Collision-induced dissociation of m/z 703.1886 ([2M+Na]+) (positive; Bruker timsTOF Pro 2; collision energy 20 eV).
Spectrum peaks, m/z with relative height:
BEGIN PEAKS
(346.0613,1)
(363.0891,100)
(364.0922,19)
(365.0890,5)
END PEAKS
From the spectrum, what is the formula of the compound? C17H16N4O2S. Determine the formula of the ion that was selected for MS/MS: C34H32N8NaO4S2+.
